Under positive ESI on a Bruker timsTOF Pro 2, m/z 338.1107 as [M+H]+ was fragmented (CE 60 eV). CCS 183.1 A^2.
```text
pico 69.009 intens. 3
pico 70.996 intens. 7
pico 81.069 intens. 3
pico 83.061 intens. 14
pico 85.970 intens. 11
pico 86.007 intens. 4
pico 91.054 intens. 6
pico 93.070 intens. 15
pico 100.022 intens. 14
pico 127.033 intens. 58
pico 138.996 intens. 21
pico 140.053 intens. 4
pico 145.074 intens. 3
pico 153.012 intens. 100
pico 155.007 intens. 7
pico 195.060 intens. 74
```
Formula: C14H19N5OS2
Smiles: CNc1nc(CNC(=O)Nc2nc3c(s2)CC(C)CC3)cs1
